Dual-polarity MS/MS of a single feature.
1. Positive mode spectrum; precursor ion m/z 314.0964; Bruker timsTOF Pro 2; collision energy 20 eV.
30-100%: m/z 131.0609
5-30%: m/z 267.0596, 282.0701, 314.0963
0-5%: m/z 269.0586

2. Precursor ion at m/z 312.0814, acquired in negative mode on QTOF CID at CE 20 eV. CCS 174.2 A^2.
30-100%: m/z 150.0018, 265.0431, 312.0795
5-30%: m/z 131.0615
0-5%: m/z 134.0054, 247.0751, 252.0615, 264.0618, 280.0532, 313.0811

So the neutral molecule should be 313.0891 from 314.0964 as [M+H]+; 313.0887 from 312.0814 as [M-H]-.
Q: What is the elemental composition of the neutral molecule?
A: C16H15N3O2S
Q: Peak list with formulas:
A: from the [M-H]- precursor, 265.0431 C15H9N2OS-; 150.0018 C7H4NOS-; 131.0615 C8H7N2-
Q: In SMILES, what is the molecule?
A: c1cccc(SCc2cn3ccccc3n2)c1C(=O)NOC
Q: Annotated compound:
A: 2-[({imidazo[1,2-a]pyridin-2-yl}methyl)sulfanyl]-N-methoxybenzamide
